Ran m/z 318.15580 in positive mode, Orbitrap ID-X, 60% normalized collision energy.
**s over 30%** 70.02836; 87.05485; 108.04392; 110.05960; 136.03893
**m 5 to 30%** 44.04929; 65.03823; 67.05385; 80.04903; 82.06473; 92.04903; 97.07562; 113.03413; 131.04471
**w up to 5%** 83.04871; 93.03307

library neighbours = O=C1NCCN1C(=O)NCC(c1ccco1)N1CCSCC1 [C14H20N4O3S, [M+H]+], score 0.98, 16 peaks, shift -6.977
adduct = [M+H]+
candidate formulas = C13H21F2N5S (-0.2 ppm), C15H19N5O3 (-0.8 ppm), C10H20ClN9O (+1.9 ppm), C10H22F3N5OS (-3.8 ppm); 17 CHNOPSFCl formulas within 5 ppm
formula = C15H19N5O3
fragments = 136.03893 C7H6NO2+; 108.04392 C6H6NO+; 87.05485 C3H7N2O+
rdbe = 9
smiles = Cc1cc(C)n(C(CNC(=O)N2CCNC2=O)c2ccco2)n1
